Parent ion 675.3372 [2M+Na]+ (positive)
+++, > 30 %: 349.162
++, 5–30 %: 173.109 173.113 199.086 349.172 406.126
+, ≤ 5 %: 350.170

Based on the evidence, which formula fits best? C18H22N4O2. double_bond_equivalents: 10. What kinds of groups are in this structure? amide; pyrrolidine; pyrazole. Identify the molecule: 3-(1-methyl-1H-pyrazol-5-yl)-8-(5-propyl-1,2-oxazole-3-carbonyl)-8-azabicyclo[3.2.1]oct-2-ene. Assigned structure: CCCc1cc(C(=O)N2C3C=C(c4ccnn4C)CC2CC3)no1. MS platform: Bruker timsTOF Pro 2. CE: 60 eV. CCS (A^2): 257.6.
